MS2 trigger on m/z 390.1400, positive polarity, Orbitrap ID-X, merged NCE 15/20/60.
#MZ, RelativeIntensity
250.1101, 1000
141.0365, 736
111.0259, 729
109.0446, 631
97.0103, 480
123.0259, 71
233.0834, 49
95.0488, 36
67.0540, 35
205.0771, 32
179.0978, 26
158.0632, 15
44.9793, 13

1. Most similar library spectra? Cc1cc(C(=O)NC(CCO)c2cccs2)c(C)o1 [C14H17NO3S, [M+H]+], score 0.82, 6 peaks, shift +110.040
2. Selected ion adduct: [M+H]+
3. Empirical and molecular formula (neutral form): C18H20FN5O2S
4. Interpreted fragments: 250.1101 C11H13FN5O+, 141.0365 C7H9OS+, 111.0259 C6H7S+, 109.0446 C7H6F+, 97.0103 C5H5S+
5. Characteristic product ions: 109.0446 = fluorobenzyl
6. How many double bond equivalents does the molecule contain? 11
7. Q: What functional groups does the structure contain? alcohol; urea; benzene ring; thiophene; aryl fluoride
8. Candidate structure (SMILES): Cc1c(NC(=O)NC(CCO)c2cccs2)nnn1Cc1ccccc1F
